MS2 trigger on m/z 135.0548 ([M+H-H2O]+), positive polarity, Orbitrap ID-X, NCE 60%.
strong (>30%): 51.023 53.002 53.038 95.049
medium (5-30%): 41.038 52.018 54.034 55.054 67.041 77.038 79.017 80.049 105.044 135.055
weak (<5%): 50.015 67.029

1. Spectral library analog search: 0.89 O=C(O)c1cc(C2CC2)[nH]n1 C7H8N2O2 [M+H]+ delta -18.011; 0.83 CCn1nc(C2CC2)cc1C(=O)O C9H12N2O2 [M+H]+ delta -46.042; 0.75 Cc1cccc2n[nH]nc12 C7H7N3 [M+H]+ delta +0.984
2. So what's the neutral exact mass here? 152.0586
3. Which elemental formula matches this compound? C7H8N2O2
4. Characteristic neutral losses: CH2O (formaldehyde) to 105.044
5. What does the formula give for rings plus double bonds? 5
6. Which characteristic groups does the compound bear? carboxylic acid, pyrazole
7. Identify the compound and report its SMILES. O=C(O)c1cc2n(n1)CCC2
8. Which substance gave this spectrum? 5,6-dihydro-4H-pyrrolo[1,2-b]pyrazole-2-carboxylic acid
